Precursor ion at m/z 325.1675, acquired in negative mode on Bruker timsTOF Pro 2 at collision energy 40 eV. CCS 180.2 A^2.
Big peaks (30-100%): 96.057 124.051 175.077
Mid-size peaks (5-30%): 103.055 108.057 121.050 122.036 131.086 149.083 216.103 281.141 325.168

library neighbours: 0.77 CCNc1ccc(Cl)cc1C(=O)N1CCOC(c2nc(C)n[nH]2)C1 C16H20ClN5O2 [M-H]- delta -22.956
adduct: [M-H]-
neutral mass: 326.1743
candidate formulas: C18H22N4O2 (+1.5 ppm), C14H27FO7 (+2.1 ppm), C15H26ClF3N2 (+3.4 ppm), C16H27N2O3P (-3.5 ppm); 34 CHNOPSFCl formulas within 10 ppm
formula: C18H22N4O2
precursor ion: C18H21N4O2-
smiles: Cc1n[nH]c(C2CN(C(=O)c3ccccc3C3(C)CC3)CCO2)n1
name: 2-(3-methyl-1H-1,2,4-triazol-5-yl)-4-[2-(1-methylcyclopropyl)benzoyl]morpholine
